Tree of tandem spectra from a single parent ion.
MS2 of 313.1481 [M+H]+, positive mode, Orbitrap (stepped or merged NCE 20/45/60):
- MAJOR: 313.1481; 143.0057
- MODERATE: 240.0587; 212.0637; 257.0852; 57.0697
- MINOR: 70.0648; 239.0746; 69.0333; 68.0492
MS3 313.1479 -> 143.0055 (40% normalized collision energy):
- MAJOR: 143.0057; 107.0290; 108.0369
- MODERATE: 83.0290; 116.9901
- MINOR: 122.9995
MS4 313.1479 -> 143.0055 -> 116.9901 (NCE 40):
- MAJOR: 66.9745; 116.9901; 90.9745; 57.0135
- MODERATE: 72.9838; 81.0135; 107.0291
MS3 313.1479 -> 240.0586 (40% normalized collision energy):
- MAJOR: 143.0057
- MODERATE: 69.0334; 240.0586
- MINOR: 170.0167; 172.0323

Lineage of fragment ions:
C16H23ClFN2O+ -(C9H18N2O)-> C7H5ClF+ -(C2H2)-> C5H3ClF+
C16H23ClFN2O+ -(C4H11N)-> C12H12ClFNO+
Question: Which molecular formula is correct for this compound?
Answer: C16H22ClFN2O
Question: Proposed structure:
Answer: CC(C)(C)NC(=O)C1CCN(Cc2c(F)cccc2Cl)C1
Question: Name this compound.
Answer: N-tert-butyl-1-[(2-chloro-6-fluorophenyl)methyl]pyrrolidine-3-carboxamide
